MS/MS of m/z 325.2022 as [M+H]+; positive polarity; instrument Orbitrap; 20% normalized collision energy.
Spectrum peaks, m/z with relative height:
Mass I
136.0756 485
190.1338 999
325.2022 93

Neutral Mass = 324.1950
Precursor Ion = C19H25N4O+
Fragments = 190.1338 C11H16N3+; 136.0756 C8H10NO+
Formula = C19H24N4O
Rdbe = 10
Groups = amide, pyridine, pyrrolidine
Smiles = CC(C)c1[nH]ccc1C(=O)N1Cc2ncccc2N2CCCC2C1
